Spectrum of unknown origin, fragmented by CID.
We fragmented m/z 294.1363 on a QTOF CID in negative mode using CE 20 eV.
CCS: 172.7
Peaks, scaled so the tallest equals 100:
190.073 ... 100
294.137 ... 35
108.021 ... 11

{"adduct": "[M-H]-", "formula": "C16H17N5O", "smiles": "Cc1cc(C(=O)Nc2ccnn2CCc2ccccc2)[nH]n1"}
